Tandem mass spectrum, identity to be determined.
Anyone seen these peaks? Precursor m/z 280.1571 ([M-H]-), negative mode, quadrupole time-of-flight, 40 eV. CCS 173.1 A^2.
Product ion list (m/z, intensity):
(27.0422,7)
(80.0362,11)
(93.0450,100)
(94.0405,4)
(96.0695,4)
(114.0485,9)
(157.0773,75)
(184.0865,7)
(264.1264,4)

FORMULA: C16H19N5
SMILES: CC(NCc1cn(C)nc1-c1ccccc1)c1c[nH]cn1
